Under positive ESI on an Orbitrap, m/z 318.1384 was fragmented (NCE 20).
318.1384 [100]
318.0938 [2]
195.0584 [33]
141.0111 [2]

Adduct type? [M+H]+. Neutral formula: C15H19N5OS. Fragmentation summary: 195.0584 C9H11N2OS+. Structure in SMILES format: C1CCN(C(=O)c2cscn2)CC1N(C)c1ncc(C)cn1.
